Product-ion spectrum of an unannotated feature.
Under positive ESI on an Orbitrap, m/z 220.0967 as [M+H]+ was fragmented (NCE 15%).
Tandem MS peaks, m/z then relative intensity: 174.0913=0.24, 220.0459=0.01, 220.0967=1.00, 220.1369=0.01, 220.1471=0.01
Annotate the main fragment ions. 174.0913 C11H12NO+
What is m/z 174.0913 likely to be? C11H12NO+
What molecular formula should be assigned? C12H13NO3
Rings/DBs: 7
Annotated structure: O=C(O)Cc1ccc(N2CCCC2=O)cc1
